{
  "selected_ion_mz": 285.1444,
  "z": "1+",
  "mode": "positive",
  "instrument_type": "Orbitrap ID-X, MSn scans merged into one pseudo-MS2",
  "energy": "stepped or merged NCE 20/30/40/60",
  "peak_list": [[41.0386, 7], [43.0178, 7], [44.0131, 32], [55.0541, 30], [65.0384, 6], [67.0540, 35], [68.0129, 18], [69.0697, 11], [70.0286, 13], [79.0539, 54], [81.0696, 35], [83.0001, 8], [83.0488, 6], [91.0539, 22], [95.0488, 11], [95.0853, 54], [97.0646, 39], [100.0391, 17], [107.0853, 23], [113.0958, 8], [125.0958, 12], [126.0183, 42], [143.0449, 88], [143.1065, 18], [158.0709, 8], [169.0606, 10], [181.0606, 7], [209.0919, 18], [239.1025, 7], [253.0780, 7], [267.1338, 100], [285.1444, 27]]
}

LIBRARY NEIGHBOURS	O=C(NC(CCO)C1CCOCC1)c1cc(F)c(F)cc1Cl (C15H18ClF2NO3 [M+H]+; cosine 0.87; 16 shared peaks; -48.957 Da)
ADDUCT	[M+H]+
FORMULA	C13H20N2O5
PRECURSOR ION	C13H21N2O5+
NEUTRAL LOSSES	H2O (water) to 267.1338
SMILES	COc1cc(C(=O)NC(CCO)C2CCOCC2)on1
